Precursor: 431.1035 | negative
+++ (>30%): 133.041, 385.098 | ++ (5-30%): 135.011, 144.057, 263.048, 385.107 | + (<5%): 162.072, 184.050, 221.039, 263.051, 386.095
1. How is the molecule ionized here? [M+HCOO]-
2. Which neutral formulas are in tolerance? C18H18N4O4S (+1.1 ppm), C19H19F4O2P (-1.5 ppm), C15H22ClF3N2O2S (+2.7 ppm), C18H18F4N2OS (-6.0 ppm), C20H22ClF3S (-7.7 ppm); 160 CHNOPSFCl formulas within 10 ppm
3. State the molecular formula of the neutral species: C18H18N4O4S
4. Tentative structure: O=C(CN1C(=O)CSc2ccccc21)NCCNc1ccccc1[N+](=O)[O-]
5. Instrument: Bruker timsTOF Pro 2
6. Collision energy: 20 eV
7. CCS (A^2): 197.1
